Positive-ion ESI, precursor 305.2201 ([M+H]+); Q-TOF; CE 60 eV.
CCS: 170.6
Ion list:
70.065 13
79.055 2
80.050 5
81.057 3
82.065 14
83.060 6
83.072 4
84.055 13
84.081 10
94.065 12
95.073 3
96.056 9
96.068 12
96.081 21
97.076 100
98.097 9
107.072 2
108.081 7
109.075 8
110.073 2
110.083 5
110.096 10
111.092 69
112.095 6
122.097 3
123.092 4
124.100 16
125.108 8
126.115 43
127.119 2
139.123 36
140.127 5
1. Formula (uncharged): C14H24N8
2. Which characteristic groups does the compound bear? tertiary amine; piperazine
3. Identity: 2,6-dimethyl-1,4-bis[(1-methyl-1H-1,2,4-triazol-5-yl)methyl]piperazine
4. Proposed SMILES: CC1CN(Cc2ncnn2C)CC(C)N1Cc1ncnn1C
